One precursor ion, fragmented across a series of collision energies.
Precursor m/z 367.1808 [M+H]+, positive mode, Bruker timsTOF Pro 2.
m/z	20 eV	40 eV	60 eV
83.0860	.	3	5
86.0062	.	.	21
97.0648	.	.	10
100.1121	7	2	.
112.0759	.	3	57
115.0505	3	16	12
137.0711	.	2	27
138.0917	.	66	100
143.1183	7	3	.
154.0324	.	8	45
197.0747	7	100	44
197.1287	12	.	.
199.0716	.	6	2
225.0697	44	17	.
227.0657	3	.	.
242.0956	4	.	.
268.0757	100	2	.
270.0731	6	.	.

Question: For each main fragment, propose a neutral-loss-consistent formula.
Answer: 268.0757 C11H14N3O3S+, 225.0697 C10H13N2O2S+, 197.1287 C10H17N2O2+, 197.0747 C9H13N2OS+, 154.0324 C7H8NOS+, 137.0711 C7H9N2O+, 115.0505 C4H7N2O2+, 112.0759 C6H10NO+
Question: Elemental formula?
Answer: C17H26N4O3S
Question: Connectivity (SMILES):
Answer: CCCc1cc(O)nc(SC(C)C(=O)NC(=O)NC2CCCCC2)n1
